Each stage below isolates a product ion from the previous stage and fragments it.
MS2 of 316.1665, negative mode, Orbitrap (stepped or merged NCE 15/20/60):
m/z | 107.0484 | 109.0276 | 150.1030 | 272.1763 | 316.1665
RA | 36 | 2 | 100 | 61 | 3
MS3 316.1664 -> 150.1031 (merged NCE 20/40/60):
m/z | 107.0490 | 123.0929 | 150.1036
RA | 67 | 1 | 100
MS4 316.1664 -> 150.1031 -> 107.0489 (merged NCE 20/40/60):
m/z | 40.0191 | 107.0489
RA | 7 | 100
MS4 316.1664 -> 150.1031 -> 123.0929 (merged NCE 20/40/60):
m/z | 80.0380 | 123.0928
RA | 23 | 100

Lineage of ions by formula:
C17H22N3O3- -(C9H10O3)-> C8H12N3- -(C3H7)-> C5H5N3-
C17H22N3O3- -(C9H10O3)-> C8H12N3- -(CHN)-> C7H11N2-
Question: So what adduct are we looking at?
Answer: [M-H]-
Question: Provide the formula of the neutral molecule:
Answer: C17H23N3O3
Question: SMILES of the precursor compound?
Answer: c1(CC(C)C)ncc(NC(=O)C2(C(=O)O)CC3(CCC3)C2)cn1
